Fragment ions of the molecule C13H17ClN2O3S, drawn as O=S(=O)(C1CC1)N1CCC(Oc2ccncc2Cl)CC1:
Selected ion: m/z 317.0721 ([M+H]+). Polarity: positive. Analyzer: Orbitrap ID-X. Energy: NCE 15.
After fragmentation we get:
[124.1119, 2]
[130.0052, 77]
[134.0268, 26]
[188.0738, 100]
[233.9987, 3]
[317.0719, 11]
